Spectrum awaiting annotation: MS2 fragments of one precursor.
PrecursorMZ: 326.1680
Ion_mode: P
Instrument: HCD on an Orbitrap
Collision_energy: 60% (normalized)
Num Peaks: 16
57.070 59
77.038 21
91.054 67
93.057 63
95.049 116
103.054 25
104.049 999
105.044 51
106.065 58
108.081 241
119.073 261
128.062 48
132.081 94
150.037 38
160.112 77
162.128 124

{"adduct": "[M+H]+", "neutral_mass": "325.1613", "fragments": "119.073 C8H9N+; 108.081 C7H10N+; 104.049 C7H6N+", "diagnostic_ions": "57.070 = butyl cation", "formula": "C19H23N3S", "smiles": "CCCCC(=NNC(=S)Nc1cccc(C)c1)c1ccccc1"}
